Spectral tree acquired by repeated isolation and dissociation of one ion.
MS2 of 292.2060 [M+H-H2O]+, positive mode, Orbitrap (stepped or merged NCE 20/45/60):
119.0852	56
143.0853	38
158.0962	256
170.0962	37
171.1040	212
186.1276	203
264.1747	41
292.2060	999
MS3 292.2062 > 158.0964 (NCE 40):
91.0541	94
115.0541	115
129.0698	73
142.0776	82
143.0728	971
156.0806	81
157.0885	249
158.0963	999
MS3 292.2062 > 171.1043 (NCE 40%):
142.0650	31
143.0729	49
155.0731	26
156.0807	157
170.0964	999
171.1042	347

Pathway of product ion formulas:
C21H26N+ -(C10H14)-> C11H12N+
C21H26N+ -(C9H13)-> C12H13N+
1. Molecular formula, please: C21H27NO
2. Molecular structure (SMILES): Cc1cc(C)cc(C(O)(c2cc(C)cc(C)c2)C2CCCN2)c1
